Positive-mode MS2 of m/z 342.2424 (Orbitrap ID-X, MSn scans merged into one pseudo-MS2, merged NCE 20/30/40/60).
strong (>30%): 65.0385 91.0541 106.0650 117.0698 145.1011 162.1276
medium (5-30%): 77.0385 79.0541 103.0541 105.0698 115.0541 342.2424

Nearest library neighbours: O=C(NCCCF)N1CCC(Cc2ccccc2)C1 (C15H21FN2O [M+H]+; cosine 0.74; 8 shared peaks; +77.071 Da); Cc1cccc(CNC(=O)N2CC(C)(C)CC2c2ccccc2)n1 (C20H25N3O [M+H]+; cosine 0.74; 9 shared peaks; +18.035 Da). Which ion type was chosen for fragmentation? [M+H]+. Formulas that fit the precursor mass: C22H31NO2 (-1.0 ppm), C15H31N7S (-3.1 ppm), C15H28FN7O (+3.5 ppm); 10 CHNOPSFCl formulas within 5 ppm. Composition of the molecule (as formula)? C22H31NO2. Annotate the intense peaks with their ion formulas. 162.1276 C11H16N+, 106.0650 C7H8N+, 91.0541 C7H7+. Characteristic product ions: 91.0541 = benzyl/tropylium; 77.0385 = phenyl. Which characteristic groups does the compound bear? alcohol, secondary amine, benzene ring. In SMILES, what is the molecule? CCCC(NC(CCC)C(O)c1ccccc1)C(O)c1ccccc1.
